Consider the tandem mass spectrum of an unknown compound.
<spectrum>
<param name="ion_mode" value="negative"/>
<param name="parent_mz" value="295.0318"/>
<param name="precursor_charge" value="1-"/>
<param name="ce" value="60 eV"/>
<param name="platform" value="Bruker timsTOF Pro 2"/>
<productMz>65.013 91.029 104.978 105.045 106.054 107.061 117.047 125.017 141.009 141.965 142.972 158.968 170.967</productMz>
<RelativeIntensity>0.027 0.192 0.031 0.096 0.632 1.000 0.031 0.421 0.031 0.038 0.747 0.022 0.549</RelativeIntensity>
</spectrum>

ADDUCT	[M-H]-
FORMULA	C13H13ClN2O2S
SMILES	O=S(=O)(Nc1ccncc1C)c1ccc(Cl)cc1C
NAME	4-chloro-2-methyl-N-(3-methylpyridin-4-yl)benzene-1-sulfonamide
